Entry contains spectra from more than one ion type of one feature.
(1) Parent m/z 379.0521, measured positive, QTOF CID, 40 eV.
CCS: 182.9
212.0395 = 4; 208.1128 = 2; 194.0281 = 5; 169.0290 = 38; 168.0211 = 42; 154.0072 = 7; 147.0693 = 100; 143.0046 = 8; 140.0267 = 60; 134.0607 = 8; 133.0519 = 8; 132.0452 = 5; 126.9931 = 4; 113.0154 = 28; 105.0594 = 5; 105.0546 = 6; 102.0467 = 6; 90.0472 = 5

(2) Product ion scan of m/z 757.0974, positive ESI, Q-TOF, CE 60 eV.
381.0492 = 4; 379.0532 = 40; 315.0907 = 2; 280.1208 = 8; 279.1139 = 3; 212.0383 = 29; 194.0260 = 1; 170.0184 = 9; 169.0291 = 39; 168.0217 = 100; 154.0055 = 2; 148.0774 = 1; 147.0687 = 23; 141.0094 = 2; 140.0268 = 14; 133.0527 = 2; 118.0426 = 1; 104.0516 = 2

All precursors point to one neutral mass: 378.0448 from 379.0521 as [M+H]+, 378.0451 from 757.0974 as [2M+H]+.
- Assigned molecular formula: C17H15ClN2O4S
- Which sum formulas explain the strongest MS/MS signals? from the [2M+H]+ precursor, 212.0383 C9H10NO3S+, 168.0217 C8H7ClNO+, 140.0268 C7H7ClN+
- Inferred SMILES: O=C1NCCc2ccc(S(=O)(=O)N3CCOc4ccc(Cl)cc43)cc21
- Structure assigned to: 7-[(6-chloro-3,4-dihydro-2H-1,4-benzoxazin-4-yl)sulfonyl]-1,2,3,4-tetrahydroisoquinolin-1-one
